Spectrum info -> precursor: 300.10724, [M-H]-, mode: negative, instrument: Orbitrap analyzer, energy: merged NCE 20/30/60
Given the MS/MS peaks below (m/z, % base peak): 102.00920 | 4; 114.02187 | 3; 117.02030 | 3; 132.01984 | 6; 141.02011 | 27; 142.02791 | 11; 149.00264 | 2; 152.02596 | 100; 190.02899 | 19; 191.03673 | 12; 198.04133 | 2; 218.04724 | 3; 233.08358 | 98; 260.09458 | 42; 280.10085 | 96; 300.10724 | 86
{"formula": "C12H14F3N5O", "smiles": "Cc1[nH]nc(C(F)(F)F)c1C(=O)Nc1cnn(C(C)C)c1"}
